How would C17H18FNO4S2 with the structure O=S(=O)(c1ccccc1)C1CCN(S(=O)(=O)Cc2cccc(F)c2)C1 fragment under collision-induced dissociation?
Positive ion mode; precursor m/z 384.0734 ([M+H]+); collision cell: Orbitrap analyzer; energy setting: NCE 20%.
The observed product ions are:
68.0491,0.23|109.0444,0.70|210.0577,0.13|243.1103,0.12|320.1114,1.00
